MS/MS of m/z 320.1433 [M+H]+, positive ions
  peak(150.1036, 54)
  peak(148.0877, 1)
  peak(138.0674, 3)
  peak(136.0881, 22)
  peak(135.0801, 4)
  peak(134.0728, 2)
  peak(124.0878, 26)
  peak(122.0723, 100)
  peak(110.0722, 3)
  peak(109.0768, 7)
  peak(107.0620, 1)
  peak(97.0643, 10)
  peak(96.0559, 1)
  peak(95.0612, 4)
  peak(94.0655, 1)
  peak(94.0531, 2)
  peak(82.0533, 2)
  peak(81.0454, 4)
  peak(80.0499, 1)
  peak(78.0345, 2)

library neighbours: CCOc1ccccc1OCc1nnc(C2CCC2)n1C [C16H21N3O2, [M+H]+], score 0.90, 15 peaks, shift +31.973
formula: C16H21N3O2S
fragments: 150.1036 C8H12N3+; 136.0881 C7H10N3+; 124.0878 C6H10N3+; 122.0723 C6H8N3+; 81.0454 C4H5N2+
smiles: Cc1ccc(S(=O)(=O)Cc2nnc(C3CCC3)n2C)cc1C
instrument: Bruker timsTOF Pro 2
collision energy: 60 eV
ccs: 179.3
